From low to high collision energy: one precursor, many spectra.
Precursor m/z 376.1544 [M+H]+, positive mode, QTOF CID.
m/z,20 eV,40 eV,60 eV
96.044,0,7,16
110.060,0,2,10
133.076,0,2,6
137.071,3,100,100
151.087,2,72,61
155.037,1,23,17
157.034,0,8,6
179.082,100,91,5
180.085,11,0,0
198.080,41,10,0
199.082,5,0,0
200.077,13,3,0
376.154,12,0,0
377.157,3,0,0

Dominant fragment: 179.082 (C9H11N2O2+) at low energy, 137.071 (C7H9N2O+) at high energy.
Formula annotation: C18H22ClN5O2
Can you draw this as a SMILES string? Cc1nc(C)c(CCC(=O)N2CCN(c3ccc(Cl)cn3)CC2)c(=O)[nH]1
